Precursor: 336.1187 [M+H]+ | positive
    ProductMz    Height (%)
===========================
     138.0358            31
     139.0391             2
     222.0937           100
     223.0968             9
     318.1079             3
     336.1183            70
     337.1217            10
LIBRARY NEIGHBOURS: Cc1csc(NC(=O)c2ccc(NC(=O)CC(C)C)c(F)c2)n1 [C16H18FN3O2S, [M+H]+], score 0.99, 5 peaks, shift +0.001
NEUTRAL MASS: 335.1104
CANDIDATE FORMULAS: C11H21F4N3S2 (+0.4 ppm), C16H18FN3O2S (+3.1 ppm), C12H18FN3O7 (-4.3 ppm), C8H23ClFN7S2 (-4.4 ppm), C11H24F2NO4PS (-5.2 ppm); 69 CHNOPSFCl formulas within 10 ppm
FORMULA: C16H18FN3O2S
SMILES: Cc1cnc(NC(=O)c2ccc(NC(=O)CC(C)C)c(F)c2)s1
NAME: 3-fluoro-N-(5-methyl-1,3-thiazol-2-yl)-4-(3-methylbutanamido)benzamide
INSTRUMENT: Bruker timsTOF Pro 2
COLLISION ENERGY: 20 eV
CCS: 187.7
